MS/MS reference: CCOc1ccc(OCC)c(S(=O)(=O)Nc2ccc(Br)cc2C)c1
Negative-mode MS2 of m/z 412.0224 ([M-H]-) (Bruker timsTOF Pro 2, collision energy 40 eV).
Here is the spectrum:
++ [5-30%]: 152.0483, 137.0612 [C8H9O2-], 108.0214, 183.9783 [C7H7BrN-], 229.0550 [C10H13O4S-], 272.9784, 383.9928 [C15H15BrNO4S-]. +++ [30-100%]: 289.9818, 271.9710, 353.9442 [C13H9BrNO4S-], 123.0084, 210.0567, 78.9184 [Br-], 412.0225 [C17H19BrNO4S-].
Ion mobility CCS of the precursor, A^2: 185.0
